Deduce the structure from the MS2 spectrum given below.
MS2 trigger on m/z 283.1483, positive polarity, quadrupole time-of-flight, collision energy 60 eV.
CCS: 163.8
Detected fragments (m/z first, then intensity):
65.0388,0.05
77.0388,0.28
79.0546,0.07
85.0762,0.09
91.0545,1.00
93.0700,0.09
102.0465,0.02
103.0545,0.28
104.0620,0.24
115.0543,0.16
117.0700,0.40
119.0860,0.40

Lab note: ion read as [M+H]+, so M = 283.1483 - 1.0073 = 282.1410 Da.
22 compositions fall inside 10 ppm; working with C14H22N2O2S (+2.9 ppm; RDBE 5).
Interpretation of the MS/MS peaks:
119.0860 C9H11+, loss of C5H12N2O2S
117.0700 C9H9+, loss of C5H14N2O2S
115.0543 C9H7+, loss of C5H16N2O2S
104.0620 C8H8+, loss of C6H15N2O2S
103.0545 C8H7+, loss of C6H16N2O2S
93.0700 C7H9+, loss of C7H14N2O2S
91.0545 C7H7+, loss of C7H16N2O2S; benzyl/tropylium
85.0762 C4H9N2+, loss of C10H14O2S
77.0388 C6H5+, loss of C8H18N2O2S; phenyl
Substructures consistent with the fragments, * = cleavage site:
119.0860 *C(C)c1cccc(C)c1
117.0700 *C(C)c1cccc(C)c1
93.0700 *c1cccc(C)c1
91.0545 *c1cccc(C)c1
ID: Cc1cccc(C(C)N2CCN(S(C)(=O)=O)CC2)c1  FORMULA: C14H22N2O2S
